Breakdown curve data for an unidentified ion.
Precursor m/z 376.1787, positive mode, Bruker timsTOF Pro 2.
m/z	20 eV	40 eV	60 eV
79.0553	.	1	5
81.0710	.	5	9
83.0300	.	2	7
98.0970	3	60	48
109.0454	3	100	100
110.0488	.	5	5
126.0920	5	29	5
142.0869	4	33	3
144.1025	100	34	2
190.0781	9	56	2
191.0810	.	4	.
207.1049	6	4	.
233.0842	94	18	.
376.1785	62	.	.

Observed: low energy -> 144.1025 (C7H14NO2+) base peak; high energy -> 109.0454 (C7H6F+) base peak.
adduct: [M+H]+
fragments: 233.0842 C11H10FN4O+; 190.0781 C10H9FN3+; 144.1025 C7H14NO2+; 142.0869 C7H12NO2+; 126.0920 C7H12NO+; 109.0454 C7H6F+; 98.0970 C6H12N+
formula: C18H22FN5O3
smiles: CC1CC(C(=O)O)CN(C(=O)NCc2ncn(Cc3cccc(F)c3)n2)C1
